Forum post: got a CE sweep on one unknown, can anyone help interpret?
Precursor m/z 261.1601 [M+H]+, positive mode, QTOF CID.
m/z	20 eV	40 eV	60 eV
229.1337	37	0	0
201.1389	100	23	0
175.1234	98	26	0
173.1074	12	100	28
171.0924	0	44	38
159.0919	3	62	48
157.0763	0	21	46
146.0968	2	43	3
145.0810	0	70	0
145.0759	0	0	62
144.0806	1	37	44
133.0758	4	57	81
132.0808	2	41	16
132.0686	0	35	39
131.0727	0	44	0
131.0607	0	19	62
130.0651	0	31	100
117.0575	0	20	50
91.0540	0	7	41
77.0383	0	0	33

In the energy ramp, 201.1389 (C13H17N2+) starts as the base peak and 130.0651 (C9H8N+) ends as it.
FRAGMENTS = 229.1337 C14H17N2O+, 201.1389 C13H17N2+, 175.1234 C11H15N2+, 173.1074 C11H13N2+, 171.0924 C11H11N2+, 159.0919 C10H11N2+, 157.0763 C10H9N2+, 146.0968 C10H12N+
FORMULA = C15H20N2O2
SMILES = COC(C)C(=O)N1CCN(C2CC2)c2ccccc21
NAME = 1-(4-cyclopropyl-1,2,3,4-tetrahydroquinoxalin-1-yl)-2-methoxypropan-1-one
